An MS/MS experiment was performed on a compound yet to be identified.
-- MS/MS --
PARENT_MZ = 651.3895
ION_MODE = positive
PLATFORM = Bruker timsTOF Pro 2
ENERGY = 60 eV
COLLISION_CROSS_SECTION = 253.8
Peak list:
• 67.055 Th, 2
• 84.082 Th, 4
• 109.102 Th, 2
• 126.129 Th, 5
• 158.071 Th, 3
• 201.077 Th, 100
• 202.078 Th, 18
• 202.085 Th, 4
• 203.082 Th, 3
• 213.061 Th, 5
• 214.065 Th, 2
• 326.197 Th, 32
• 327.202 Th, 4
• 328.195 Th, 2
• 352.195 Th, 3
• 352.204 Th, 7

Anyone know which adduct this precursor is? [2M+H]+
Which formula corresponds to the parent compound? C18H23N5O
Compound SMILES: O=C(NCc1cccc(-n2cncn2)c1)NCC(C1CC1)C1CC1
What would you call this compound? 3-(2,2-dicyclopropylethyl)-1-{[3-(1H-1,2,4-triazol-1-yl)phenyl]methyl}urea
